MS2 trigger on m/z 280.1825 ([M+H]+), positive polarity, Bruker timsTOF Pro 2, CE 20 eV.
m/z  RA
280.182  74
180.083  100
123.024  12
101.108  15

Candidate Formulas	C15H22FN3O (+1.9 ppm), C14H27ClFNO (-4.6 ppm), C18H21N3 (+6.0 ppm), C8H19F2N9 (+7.4 ppm); 9 CHNOPSFCl formulas within 10 ppm
Formula	C15H22FN3O
Rdbe	6
Groups	amide; tertiary amine; benzene ring; piperazine; aryl fluoride
Smiles	CC(CNC(=O)c1cccc(F)c1)N1CCN(C)CC1
